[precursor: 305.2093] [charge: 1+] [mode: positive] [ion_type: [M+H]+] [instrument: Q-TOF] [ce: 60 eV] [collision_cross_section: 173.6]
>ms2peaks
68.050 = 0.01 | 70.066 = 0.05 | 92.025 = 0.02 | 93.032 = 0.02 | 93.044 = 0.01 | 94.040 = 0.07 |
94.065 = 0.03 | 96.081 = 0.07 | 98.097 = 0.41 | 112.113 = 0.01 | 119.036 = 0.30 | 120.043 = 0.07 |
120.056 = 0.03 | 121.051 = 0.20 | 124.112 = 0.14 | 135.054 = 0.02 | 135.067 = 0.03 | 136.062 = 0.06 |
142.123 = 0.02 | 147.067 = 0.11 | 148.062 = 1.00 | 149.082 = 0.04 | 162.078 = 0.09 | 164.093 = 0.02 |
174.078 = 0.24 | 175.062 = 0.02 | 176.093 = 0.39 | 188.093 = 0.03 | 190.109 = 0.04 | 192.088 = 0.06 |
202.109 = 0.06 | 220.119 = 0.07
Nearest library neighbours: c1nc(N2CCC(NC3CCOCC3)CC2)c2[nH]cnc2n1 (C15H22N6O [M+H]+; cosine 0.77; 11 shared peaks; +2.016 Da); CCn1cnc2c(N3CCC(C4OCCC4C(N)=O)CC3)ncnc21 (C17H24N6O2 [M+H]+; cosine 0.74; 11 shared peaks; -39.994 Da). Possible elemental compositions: C15H24N6O (+2.8 ppm), C14H29ClN4O (-3.2 ppm), C14H28N2O5 (+7.2 ppm), C16H29FO4 (-9.7 ppm); 14 CHNOPSFCl formulas within 10 ppm. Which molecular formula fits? C15H24N6O. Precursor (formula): C15H25N6O+. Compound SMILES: CCn1cnc2c(NCC(O)CN3CCCCC3)ncnc21.
